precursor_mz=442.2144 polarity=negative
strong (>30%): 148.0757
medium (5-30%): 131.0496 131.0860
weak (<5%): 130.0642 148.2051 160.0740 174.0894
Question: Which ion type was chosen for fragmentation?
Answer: [M+HCOO]-
Question: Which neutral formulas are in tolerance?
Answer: C23H28FN3O2 (-0.9 ppm), C18H37ClNO4P (+3.3 ppm), C15H35N5O3S2 (-4.9 ppm); 52 CHNOPSFCl formulas within 10 ppm
Question: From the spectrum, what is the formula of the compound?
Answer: C23H28FN3O2
Question: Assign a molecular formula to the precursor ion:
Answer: C24H29FN3O4-
Question: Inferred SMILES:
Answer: O=C(CCc1ccccc1)N1CCCN(C(=O)NCCc2ccc(F)cc2)CC1
Question: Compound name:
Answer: N-[2-(4-fluorophenyl)ethyl]-4-(3-phenylpropanoyl)-1,4-diazepane-1-carboxamide
Question: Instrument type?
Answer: Bruker timsTOF Pro 2
Question: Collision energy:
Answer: 60 eV
Question: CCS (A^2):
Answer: 206.8
